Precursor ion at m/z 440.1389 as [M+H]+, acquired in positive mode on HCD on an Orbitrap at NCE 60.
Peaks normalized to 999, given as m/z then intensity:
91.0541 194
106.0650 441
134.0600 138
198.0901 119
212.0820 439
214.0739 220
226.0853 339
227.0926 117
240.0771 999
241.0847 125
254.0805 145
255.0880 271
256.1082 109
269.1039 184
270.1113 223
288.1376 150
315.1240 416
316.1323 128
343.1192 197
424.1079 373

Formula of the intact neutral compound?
C21H21N5O4S
IHD?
14
Resolved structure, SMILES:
COc1ccc(-c2cnc3ccc(NCc4ccc(S(N)(=O)=O)cc4)nn23)cc1OC
Putative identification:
IRAK inhibitor 3
